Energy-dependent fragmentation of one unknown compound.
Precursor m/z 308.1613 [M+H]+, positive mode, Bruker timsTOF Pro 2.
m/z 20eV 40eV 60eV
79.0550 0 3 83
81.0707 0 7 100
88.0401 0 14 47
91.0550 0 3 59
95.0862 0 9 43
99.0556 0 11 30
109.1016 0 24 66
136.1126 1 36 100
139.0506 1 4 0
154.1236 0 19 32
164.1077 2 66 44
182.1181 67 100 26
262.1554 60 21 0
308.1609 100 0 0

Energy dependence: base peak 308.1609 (C15H22N3O4+) at low CE -> 136.1126 (C9H14N+) at high CE.
fragments	262.1554 C14H20N3O2+, 182.1181 C10H16NO2+, 164.1077 C10H14NO+, 154.1236 C9H16NO+, 136.1126 C9H14N+, 109.1016 C8H13+, 99.0556 C4H7N2O+, 95.0862 C7H11+
formula	C15H21N3O4
smiles	Cc1cc(NC(=O)CN2C(C(=O)O)CC3CCCCC32)no1
